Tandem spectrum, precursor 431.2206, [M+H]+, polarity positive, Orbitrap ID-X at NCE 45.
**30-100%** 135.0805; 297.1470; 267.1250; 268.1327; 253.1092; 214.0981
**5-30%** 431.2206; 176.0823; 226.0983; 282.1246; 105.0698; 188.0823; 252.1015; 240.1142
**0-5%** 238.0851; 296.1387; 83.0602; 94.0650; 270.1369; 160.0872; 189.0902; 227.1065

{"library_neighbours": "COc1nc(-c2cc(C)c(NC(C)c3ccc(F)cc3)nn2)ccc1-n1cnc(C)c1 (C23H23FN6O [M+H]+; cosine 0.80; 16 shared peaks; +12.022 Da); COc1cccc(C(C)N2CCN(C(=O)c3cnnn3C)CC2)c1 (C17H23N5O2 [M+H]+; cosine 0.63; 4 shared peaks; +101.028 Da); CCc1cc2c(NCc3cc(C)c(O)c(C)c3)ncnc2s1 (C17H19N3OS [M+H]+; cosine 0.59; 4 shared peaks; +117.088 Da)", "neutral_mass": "430.2117", "candidate_formulas": "C17H32F2N2O8 (+1.5 ppm), C26H29F3O2 (+3.2 ppm), C24H26N6O2 (+3.7 ppm), C16H36ClFN6S2 (+4.1 ppm); 64 CHNOPSFCl formulas within 5 ppm", "formula": "C24H26N6O2", "smiles": "COc1ccc(C(C)Nc2nnc(-c3ccc(-n4cnc(C)c4)c(OC)n3)cc2C)cc1", "name": "A beta 42-IN-2"}
